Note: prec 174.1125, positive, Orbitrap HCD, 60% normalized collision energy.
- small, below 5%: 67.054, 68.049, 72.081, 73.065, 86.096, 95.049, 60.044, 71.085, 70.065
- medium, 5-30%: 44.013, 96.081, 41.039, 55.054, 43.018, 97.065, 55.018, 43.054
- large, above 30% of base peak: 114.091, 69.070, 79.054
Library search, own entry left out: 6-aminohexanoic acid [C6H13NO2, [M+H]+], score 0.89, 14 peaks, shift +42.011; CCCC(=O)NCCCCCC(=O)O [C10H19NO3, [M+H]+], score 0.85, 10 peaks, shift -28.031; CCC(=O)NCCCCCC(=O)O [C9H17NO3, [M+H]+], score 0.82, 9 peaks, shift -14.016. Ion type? [M+H]+. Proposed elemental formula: C8H15NO3. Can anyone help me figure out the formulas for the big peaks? 114.091 C6H12NO+; 96.081 C6H10N+; 79.054 C6H7+; 69.070 C5H9+; 55.054 C4H7+; 44.013 CH2NO+; 43.018 C2H3O+; 41.039 C3H5+. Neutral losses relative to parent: C2H4O2 (acetic acid) to 114.091. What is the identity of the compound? 6-Acetamidohexanoic acid. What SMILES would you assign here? CC(=O)NCCCCCC(=O)O.
